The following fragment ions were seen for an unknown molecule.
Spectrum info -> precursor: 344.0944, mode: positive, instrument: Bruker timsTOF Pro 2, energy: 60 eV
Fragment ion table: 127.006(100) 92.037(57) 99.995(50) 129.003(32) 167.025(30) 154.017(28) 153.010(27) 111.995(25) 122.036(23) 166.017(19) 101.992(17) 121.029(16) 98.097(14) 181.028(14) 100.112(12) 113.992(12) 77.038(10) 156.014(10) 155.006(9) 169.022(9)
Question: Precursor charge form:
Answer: [M+H]+
Question: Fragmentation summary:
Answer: 166.017 C7H5ClN3+, 154.017 C6H5ClN3+, 100.112 C6H14N+, 98.097 C6H12N+
Question: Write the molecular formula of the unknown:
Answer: C13H18ClN5O2S
Question: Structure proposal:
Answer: O=S(=O)(NCc1nnc2ccc(Cl)cn12)N1CCCCCC1
